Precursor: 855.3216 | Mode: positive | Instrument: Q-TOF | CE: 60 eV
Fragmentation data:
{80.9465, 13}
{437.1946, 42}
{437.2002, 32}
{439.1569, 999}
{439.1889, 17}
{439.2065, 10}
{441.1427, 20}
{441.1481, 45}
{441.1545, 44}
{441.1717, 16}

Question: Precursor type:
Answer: [2M+Na]+
Question: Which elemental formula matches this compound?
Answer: C24H24N4OS
Question: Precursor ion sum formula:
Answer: C48H48N8NaO2S2+
